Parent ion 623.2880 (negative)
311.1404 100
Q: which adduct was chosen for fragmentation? [2M-H]-
Formula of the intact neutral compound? C18H20N2O3
Any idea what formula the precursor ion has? C36H39N4O6-
Annotate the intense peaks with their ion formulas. 311.1404 C18H19N2O3-
Which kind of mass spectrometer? Bruker timsTOF Pro 2
Collision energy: 20 eV
Collision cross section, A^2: 238.3
